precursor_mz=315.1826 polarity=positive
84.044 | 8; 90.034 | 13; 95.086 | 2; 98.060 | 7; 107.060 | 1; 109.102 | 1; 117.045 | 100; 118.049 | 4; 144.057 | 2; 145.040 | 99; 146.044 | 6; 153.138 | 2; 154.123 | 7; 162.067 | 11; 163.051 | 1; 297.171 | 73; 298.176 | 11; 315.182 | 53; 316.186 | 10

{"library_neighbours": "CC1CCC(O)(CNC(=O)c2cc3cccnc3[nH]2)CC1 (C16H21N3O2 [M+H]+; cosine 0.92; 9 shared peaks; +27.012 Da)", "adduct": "[M+H]+", "formula": "C17H22N4O2", "fragments": "297.171 C17H21N4O+; 162.067 C8H8N3O+; 145.040 C8H5N2O+; 117.045 C7H5N2+; 84.044 C4H6NO+", "neutral_losses": "H2O (water) to 297.171", "groups": "amide, lactam, pyrimidine", "smiles": "CC(C)(C)C1NC(=O)CCC1NC(=O)c1cc2cccn2cn1", "instrument": "Bruker timsTOF Pro 2", "collision_energy": "stepped 20/40/60 eV", "ccs": "202.7"}
